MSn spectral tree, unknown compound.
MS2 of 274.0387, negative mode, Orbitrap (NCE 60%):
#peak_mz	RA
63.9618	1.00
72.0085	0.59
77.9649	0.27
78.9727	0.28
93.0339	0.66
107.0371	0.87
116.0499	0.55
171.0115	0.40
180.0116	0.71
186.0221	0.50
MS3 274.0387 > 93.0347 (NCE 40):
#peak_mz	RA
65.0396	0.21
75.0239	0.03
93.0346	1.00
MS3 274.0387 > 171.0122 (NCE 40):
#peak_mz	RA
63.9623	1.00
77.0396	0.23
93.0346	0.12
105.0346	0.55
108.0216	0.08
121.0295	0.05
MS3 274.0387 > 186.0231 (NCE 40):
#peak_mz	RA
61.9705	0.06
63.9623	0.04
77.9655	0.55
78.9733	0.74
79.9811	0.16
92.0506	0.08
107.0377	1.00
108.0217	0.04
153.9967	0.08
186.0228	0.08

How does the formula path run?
C10H12NO6S- -(C4H7NO5S)-> C6H5O-
C10H12NO6S- -(C3H5NO3)-> C7H7O3S-
C10H12NO6S- -(C3H4O3)-> C7H8NO3S-
Name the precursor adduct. [M-H]-. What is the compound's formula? C10H13NO6S. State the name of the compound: (2R)-3-hydroxy-2-(2-methoxybenzenesulfonamido)propanoic acid. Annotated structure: C(=O)(O)C(CO)NS(=O)(=O)c1ccccc1OC.
